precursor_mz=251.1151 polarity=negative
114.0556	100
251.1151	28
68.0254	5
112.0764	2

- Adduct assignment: [M-H]-
- Candidate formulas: C11H16N4O3 (+0.5 ppm), C11H19ClF2N2 (+7.5 ppm), C9H13FN8 (-9.3 ppm); 10 CHNOPSFCl formulas within 10 ppm
- Identify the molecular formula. C11H16N4O3
- Anyone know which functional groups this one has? carboxylic acid, amide, pyrrolidine
- SMILES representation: O=C(O)C1CCCN1C(=O)CCCn1cncn1
- Name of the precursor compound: 1-[4-(1H-1,2,4-triazol-1-yl)butanoyl]pyrrolidine-2-carboxylic acid
- Which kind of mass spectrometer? Bruker timsTOF Pro 2
- Collision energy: 20/40/60 eV combined
- CCS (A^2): 155.7
